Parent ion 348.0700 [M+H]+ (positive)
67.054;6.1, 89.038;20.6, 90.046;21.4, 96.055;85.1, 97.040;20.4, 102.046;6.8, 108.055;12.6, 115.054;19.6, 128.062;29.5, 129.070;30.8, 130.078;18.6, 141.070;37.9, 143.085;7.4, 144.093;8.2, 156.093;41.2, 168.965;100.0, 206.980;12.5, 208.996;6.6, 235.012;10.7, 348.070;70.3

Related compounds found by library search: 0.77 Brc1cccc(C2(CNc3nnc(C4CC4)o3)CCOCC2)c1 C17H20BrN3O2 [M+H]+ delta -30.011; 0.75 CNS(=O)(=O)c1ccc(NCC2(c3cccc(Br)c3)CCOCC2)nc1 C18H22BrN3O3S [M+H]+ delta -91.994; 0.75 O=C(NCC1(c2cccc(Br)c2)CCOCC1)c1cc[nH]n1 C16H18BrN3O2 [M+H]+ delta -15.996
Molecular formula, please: C16H18BrN3O
Assign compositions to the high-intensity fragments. 206.980 C10H8Br+; 168.965 C7H6Br+; 156.093 C12H12+; 141.070 C11H9+; 130.078 C10H10+; 129.070 C10H9+; 108.055 C5H6N3+; 96.055 C4H6N3+
Please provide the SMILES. Brc1cccc(C2(CNc3ncccn3)CCOCC2)c1
Which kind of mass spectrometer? Orbitrap ID-X, MSn scans merged into one pseudo-MS2
Energy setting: NCE 20/30/40/60 merged
